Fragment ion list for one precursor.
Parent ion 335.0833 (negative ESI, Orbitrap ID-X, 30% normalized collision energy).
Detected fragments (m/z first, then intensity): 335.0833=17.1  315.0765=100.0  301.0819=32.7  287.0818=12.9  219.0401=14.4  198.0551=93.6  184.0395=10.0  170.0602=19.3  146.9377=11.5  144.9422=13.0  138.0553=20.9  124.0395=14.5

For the [M-H]- case the neutral comes to 335.0833 + 1.0073 = 336.0906 Da.
Got 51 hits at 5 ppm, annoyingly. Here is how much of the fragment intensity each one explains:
C19H13FN2O3 -1.3 ppm, 79%
C10H15F2N6O3P -1.7 ppm, 79%
C22H12N2O2 +2.1 ppm, 50%
C11H15ClF2N6O2 -2.2 ppm, 71%
Coverage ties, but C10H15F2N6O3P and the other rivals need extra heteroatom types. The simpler C19H13FN2O3 is right (-1.3 ppm; RDBE 14).
So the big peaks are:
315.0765 C19H11N2O3-, loss of hydrogen fluoride (FH)
287.0818 C18H11N2O2-, loss of CHFO
198.0551 C12H8NO2-, loss of C7H4FNO
184.0395 C11H6NO2-, loss of C8H6FNO
170.0602 C11H8NO-, loss of C8H4FNO2
Observed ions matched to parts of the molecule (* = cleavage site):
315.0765 *c1ccccc1NC(=O)c1cc2c(=O)oc3ccccc3c2n1C
198.0551 *c1cc2c(=O)oc3ccccc3c2n1C
184.0395 *c1cc2c(=O)oc3ccccc3c2n1*
Confirmed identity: N-(2-FLUOROPHENYL)-1-METHYL-4-OXO-1H,4H-CHROMENO[4,3-B]PYRROLE-2-CARBOXAMIDE, C19H13FN2O3, Cn1c(C(=O)Nc2ccccc2F)cc2c(=O)oc3ccccc3c21
